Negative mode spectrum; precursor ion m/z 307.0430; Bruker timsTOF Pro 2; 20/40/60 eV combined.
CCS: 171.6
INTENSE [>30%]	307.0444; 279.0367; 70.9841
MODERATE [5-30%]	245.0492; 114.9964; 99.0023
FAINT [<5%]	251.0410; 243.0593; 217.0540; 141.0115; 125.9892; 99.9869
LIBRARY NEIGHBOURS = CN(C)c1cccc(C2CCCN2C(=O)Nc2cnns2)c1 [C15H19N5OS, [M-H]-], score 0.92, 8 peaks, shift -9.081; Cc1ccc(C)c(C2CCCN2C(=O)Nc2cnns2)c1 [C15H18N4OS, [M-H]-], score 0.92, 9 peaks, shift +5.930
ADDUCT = [M-H]-
FORMULA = C13H13ClN4OS
RDBE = 9
SMILES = c1nnsc1NC(=O)N1CCCC1c1ccccc1Cl
